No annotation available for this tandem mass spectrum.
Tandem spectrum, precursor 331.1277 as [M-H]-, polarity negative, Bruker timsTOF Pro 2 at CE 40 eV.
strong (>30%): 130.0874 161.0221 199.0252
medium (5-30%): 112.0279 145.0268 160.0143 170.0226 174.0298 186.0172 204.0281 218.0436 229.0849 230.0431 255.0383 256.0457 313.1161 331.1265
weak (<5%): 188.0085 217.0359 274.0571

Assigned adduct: [M-H]-. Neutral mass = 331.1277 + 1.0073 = 332.1350 Da.
61 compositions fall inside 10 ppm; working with C15H19F3N2O3 (+0.6 ppm; RDBE 6).
How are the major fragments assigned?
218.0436 C9H7F3NO2-, loss of C6H11NO
199.0252 C9H4F3NO-, loss of C6H14NO2
186.0172 C8H3F3NO-, loss of C7H15NO2
170.0226 C8H3F3N-, loss of C7H15NO3
161.0221 C7H4F3O-, loss of C8H14N2O2
Structural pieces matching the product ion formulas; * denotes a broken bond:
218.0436 *C(*)NC(=O)c1ccc(C(F)(F)F)cc1O
186.0172 *NC(=O)c1ccc(C(F)(F)F)cc1*
161.0221 *c1ccc(C(F)(F)F)cc1O
The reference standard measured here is 2-{[2-hydroxy-4-(trifluoromethyl)phenyl]formamido}-N,4-dimethylpentanamide, C15H19F3N2O3, CNC(=O)C(CC(C)C)NC(=O)c1ccc(C(F)(F)F)cc1O.
